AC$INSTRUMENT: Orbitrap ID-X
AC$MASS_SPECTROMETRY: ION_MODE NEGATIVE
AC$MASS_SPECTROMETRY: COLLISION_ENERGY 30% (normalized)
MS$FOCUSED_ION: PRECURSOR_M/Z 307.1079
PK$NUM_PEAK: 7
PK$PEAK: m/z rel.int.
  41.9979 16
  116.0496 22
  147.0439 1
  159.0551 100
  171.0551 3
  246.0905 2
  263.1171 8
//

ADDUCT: [M-H]-
NEUTRAL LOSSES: CO2 (carbon dioxide) to 263.1171
FORMULA: C18H16N2O3
SMILES: O=C(NC(Cc1ccccc1)C(=O)O)c1cc2ccccc2[nH]1
NAME: 1H-indole-2-carboxylic acid L-phenylalanine
